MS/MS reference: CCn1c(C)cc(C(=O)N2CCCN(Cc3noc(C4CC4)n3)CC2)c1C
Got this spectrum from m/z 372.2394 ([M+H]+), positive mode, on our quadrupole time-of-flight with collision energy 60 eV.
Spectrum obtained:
243.125 100
86.060 25
205.108 21
154.123 21
191.093 16
179.095 16
175.099 14
187.101 13
215.097 11
176.116 10
225.115 10
131.060 9
231.126 9
191.106 9
147.066 9
109.065 9
215.132 9
132.058 8
203.092 8
287.149 8
CCS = 201.8
